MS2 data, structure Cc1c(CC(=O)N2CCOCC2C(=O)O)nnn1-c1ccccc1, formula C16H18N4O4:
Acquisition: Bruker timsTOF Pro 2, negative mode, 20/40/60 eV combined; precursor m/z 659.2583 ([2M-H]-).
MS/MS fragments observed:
(329.126) 100 (C16H17N4O4-) | (130.050) 40 (C5H8NO3-) | (188.071) 13 | (144.082) 10 | (142.065) 4
(86.060) 3 (C4H8NO-) | (227.118) 2
Ion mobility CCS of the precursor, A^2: 240.9
